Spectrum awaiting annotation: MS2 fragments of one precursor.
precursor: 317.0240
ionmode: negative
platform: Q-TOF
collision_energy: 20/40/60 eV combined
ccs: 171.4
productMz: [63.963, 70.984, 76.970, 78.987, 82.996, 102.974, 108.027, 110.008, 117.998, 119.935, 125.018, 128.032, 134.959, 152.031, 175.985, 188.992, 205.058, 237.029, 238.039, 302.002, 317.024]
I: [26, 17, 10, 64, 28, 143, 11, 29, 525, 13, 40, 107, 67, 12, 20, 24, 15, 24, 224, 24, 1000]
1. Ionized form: [M-H]-
2. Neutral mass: 318.0308
3. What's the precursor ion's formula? C12H11F2N2O2S2-
4. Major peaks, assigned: 238.039 C11H8F2N2S-, 128.032 C6H4F2N-, 125.018 C5H5N2S-, 78.987 CH3O2S-
5. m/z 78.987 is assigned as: CH3O2S-
6. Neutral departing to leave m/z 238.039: CH3O2S
7. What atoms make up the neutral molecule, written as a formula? C12H12F2N2O2S2
8. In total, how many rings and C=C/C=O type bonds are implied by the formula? 7
9. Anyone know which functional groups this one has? sulfone; aniline nitrogen; benzene ring; thiazole; aryl fluoride
10. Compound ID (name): 3,4-difluoro-N-{[2-(methanesulfonylmethyl)-1,3-thiazol-4-yl]methyl}aniline
11. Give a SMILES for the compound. CS(=O)(=O)Cc1nc(CNc2ccc(F)c(F)c2)cs1
